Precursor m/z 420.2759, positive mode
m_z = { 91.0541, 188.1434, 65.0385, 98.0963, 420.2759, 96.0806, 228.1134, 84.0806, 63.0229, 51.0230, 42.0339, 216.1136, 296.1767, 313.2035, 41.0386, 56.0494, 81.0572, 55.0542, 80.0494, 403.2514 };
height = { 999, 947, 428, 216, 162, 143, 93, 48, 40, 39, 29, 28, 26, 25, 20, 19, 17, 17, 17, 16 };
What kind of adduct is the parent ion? [M+H]+
Which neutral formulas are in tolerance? C25H33N5O (+0.3 ppm), C17H34F5N5O (+0.6 ppm), C21H38FNO6 (+0.7 ppm), C13H36F2N9O2P (-2.7 ppm); 19 CHNOPSFCl formulas within 5 ppm
What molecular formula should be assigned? C25H33N5O
What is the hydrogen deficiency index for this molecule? 12
Structure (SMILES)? C1(CN2CC(C)CN(c3cccc(C(=N)N)c3)C2=O)CCN(Cc2ccccc2)CC1
MS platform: Orbitrap ID-X, MSn scans merged into one pseudo-MS2
Collision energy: NCE 20/40/45/60 merged
